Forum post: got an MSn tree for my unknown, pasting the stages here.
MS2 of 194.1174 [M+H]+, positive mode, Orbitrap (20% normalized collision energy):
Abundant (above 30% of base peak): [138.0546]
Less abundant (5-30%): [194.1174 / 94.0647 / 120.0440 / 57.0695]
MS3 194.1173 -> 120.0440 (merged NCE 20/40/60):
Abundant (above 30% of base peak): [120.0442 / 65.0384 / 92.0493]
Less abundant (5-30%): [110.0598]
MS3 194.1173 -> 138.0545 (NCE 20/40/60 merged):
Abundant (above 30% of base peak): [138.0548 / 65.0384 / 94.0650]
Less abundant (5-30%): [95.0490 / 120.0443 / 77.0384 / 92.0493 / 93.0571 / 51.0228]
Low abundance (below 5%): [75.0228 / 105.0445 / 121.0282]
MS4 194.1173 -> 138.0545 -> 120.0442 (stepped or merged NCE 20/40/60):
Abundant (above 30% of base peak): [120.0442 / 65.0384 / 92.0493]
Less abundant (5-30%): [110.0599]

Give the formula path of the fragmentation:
C11H16NO2+ -(C4H10O)-> C7H6NO+
C11H16NO2+ -(C4H8)-> C7H8NO2+ -(H2O)-> C7H6NO+
formula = C11H15NO2
class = Benzene and substituted derivatives / Benzoic acids and derivatives
smiles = CCCCOC(=O)c1ccc(N)cc1
name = Butyl 4-aminobenzoate
